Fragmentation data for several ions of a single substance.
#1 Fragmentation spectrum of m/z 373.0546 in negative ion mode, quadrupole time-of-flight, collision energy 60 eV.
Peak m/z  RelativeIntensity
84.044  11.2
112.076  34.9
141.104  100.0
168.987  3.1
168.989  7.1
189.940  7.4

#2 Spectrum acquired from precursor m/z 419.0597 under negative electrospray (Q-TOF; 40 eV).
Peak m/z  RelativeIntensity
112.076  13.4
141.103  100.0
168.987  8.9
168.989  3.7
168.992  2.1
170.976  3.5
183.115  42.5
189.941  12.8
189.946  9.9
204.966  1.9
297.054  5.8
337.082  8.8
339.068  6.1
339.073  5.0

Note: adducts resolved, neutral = 374.0619 from 373.0546 as [M-H]-; 374.0615 from 419.0597 as [M+HCOO]-.
formula: C16H20Cl2N2O2S
fragments: from the [M-H]- precursor, 189.940 C7H4Cl2S-; 168.989 C8H6ClS-; 141.104 C7H13N2O-; 112.076 C6H10NO-; 84.044 C4H6NO-
smiles: CC(=O)N1CCC(NC(=O)CSCc2ccc(Cl)cc2Cl)CC1
